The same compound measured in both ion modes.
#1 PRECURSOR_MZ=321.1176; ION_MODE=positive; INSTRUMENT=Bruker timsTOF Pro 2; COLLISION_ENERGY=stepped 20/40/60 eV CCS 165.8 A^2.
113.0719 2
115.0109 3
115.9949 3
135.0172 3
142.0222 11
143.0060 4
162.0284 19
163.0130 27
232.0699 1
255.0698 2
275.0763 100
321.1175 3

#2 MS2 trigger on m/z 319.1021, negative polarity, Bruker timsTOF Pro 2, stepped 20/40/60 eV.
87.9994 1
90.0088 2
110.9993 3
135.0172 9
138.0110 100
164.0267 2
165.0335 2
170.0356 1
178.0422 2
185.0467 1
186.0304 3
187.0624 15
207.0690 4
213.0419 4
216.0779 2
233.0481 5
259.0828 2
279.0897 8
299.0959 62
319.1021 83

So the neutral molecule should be 320.1103 from 321.1176 as [M+H]+, 320.1094 from 319.1021 as [M-H]-.
Question: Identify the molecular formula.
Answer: C12H15F3N4O3
Question: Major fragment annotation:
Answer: from the [M+H]+ precursor, 275.0763 C10H10F3N4O2+; 162.0284 C5H3F3N3+
Question: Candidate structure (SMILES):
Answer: CCOC(=O)N1CCC(NC(=O)c2nc[nH]c2C(F)(F)F)C1
Question: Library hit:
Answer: ethyl 3-[5-(trifluoromethyl)-1H-imidazole-4-amido]pyrrolidine-1-carboxylate
